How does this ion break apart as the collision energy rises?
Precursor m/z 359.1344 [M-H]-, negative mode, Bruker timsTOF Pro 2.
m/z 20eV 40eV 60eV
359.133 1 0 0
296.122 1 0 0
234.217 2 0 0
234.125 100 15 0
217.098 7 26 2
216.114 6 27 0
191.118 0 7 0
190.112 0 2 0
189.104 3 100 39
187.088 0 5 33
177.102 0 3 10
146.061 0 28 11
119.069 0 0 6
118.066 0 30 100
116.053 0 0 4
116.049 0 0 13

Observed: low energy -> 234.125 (C12H16N3O2-) base peak; high energy -> 118.066 (C8H8N-) base peak.
FRAGMENTS: 234.125 C12H16N3O2-, 217.098 C12H13N2O2-, 216.114 C12H14N3O-, 189.104 C11H13N2O-, 187.088 C11H11N2O-, 146.061 C9H8NO-, 118.066 C8H8N-, 116.049 C8H6N-
FORMULA: C15H19F3N4O3
SMILES: c1cc(C)c(NCC(=O)NC(=O)NCC(F)(F)F)cc1C(=O)NCC
